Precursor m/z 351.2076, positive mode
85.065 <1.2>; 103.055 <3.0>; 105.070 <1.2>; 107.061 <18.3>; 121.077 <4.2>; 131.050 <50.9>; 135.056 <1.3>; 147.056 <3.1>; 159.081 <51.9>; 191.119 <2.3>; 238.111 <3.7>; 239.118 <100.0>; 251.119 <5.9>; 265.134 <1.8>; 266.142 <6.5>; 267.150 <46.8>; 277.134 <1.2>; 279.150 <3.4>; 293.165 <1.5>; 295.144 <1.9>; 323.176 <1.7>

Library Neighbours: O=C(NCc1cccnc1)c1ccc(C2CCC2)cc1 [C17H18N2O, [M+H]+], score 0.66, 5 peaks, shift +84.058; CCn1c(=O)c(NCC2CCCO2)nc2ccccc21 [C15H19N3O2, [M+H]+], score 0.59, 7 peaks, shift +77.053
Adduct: [M+H]+
Formula: C22H26N2O2
Precursor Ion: C22H27N2O2+
Groups: amide; aniline nitrogen; benzene ring
Smiles: C1(c2ccc(C(=O)Nc3ccc(NC4CCOCC4)cc3)cc2)CCC1
Name: 4-cyclobutyl-N-{4-[(oxan-4-yl)amino]phenyl}benzamide
Instrument: Bruker timsTOF Pro 2
Collision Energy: 40 eV
Ccs: 202.7
